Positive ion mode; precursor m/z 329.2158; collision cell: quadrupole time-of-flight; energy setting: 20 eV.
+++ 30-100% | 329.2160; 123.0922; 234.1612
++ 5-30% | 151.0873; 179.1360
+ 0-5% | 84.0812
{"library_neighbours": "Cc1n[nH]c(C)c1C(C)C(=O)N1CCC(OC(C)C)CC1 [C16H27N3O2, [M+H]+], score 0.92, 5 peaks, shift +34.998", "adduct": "[M+H]+", "formula": "C16H26F2N4O", "smiles": "Cc1n[nH]c(C)c1C(C)C(=O)N1CCC(N(C)CC(F)F)CC1", "name": "1-{4-[(2,2-difluoroethyl)(methyl)amino]piperidin-1-yl}-2-(3,5-dimethyl-1H-pyrazol-4-yl)propan-1-one"}
